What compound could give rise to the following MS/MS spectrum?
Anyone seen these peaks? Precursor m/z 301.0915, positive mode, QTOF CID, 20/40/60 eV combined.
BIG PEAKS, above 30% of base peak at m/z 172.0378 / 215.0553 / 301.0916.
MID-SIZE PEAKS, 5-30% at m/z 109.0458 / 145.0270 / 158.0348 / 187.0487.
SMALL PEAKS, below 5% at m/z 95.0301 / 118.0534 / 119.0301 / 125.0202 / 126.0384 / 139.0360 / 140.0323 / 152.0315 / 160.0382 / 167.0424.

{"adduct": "[M+H]+", "formula": "C12H11F3N4O2", "smiles": "CCC(C(=O)O)n1nnc(-c2cccc(C(F)(F)F)c2)n1"}
